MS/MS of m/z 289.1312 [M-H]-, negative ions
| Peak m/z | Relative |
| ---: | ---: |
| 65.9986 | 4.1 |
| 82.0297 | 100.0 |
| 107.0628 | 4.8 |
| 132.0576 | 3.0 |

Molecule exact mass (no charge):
290.1379
Write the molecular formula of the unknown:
C14H18N4O3
So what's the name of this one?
rac-(5R,7S)-5,7-dimethyl-N-[(5-methyl-1,2-oxazol-3-yl)methyl]-1H,4H,5H,7H-pyrano[3,4-c]pyrazole-3-carboxamide
Best-matching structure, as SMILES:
Cc1cc(CNC(=O)c2n[nH]c3c2CC(C)OC3C)no1
Which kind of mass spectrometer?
Bruker timsTOF Pro 2
Collision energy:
60 eV
Collision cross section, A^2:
175.0
